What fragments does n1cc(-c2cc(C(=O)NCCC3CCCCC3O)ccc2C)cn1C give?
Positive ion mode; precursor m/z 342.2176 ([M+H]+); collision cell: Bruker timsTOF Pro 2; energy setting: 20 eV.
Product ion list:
INTENSE, above 30% of base peak | 199.0879, 324.2076
MODERATE, 5-30% | 216.1140, 342.2179
